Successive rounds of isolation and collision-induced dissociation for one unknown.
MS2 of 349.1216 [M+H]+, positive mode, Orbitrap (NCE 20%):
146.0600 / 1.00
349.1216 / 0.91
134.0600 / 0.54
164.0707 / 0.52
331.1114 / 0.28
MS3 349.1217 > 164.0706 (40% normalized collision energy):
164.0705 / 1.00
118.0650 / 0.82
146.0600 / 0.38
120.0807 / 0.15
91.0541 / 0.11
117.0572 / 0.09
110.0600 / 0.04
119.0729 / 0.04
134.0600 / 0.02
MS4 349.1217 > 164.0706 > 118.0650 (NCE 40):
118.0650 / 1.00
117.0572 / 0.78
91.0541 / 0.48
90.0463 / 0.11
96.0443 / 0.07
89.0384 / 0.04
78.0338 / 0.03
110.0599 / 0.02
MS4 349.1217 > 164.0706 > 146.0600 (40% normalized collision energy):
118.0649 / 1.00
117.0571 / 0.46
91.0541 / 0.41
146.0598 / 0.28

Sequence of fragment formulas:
C17H21N2O4S+ -(C8H11NO2S)-> C9H10NO2+ -(CH2O2)-> C8H8N+
C17H21N2O4S+ -(C8H11NO2S)-> C9H10NO2+ -(H2O)-> C9H8NO+
Formula: C17H20N2O4S
Smiles: Cc1ccc(C)c(S(=O)(=O)NCC(Cc2ccccn2)C(=O)O)c1
